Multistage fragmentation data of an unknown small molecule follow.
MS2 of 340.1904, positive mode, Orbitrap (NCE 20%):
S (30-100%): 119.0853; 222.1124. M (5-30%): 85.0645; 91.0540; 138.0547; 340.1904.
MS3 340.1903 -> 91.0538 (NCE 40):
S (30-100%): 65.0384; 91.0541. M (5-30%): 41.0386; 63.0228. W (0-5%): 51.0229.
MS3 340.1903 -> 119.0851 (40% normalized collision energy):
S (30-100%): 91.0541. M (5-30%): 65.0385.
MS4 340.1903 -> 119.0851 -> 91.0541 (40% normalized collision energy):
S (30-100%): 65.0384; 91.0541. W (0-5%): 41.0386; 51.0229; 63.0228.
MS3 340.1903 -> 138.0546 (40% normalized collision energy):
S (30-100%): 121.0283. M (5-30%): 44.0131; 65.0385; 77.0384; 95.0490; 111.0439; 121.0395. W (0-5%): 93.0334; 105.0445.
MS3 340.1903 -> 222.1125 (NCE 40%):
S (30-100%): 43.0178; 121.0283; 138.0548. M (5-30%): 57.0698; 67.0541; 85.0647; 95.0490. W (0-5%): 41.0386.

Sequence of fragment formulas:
C21H26NO3+ -(C14H19NO3)-> C7H7+
C21H26NO3+ -(C12H15NO3)-> C9H11+ -(C2H4)-> C7H7+
C21H26NO3+ -(C14H18O)-> C7H8NO2+
C21H26NO3+ -(C9H10)-> C12H16NO3+
Q: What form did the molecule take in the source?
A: [M+H]+
Q: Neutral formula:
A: C21H25NO3
Q: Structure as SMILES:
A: CCC(NC(=O)c1ccc(OCC2CCCO2)cc1)c1ccccc1
